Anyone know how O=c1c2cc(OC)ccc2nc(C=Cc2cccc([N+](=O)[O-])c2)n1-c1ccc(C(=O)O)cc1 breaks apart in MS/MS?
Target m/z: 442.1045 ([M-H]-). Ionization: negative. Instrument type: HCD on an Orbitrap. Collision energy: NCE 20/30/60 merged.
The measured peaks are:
strong (>30%): 261.066 [C16H9N2O2-] 383.090 398.113 [C23H16N3O4-] 442.103 [C24H16N3O6-]
medium (5-30%): 335.081 [C22H11N2O2-] 336.089 366.087 [C22H12N3O3-] 368.115 [C23H16N2O3-]
